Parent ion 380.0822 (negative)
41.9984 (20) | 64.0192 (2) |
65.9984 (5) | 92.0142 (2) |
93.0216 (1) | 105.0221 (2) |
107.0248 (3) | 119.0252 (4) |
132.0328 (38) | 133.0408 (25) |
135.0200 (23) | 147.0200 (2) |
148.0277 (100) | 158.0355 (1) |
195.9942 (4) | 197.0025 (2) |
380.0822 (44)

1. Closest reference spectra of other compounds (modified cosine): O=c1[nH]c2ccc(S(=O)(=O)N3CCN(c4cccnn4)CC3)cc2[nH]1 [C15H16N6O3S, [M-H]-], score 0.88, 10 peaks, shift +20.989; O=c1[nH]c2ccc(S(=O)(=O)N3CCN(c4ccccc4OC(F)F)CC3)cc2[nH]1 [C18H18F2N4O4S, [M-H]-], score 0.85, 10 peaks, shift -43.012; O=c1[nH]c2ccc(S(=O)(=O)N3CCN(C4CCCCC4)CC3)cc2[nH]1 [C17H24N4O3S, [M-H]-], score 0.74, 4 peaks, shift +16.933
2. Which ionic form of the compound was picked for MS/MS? [M-H]-
3. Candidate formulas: C18H15N5O3S (-0.2 ppm), C19H16N3O4P (+4.3 ppm), C11H17F5N3O4P (+4.7 ppm); 71 CHNOPSFCl formulas within 5 ppm
4. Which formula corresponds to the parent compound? C18H15N5O3S
5. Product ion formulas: 133.0408 C7H5N2O-, 132.0328 C7H4N2O-, 41.9984 CNO-
6. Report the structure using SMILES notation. O=c1[nH]c2ccc(S(=O)(=O)N3Cc4cnn(-c5ccccc5)c4C3)cc2[nH]1
7. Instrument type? Orbitrap ID-X, MSn scans merged into one pseudo-MS2
8. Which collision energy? NCE 20/40/45/60 merged
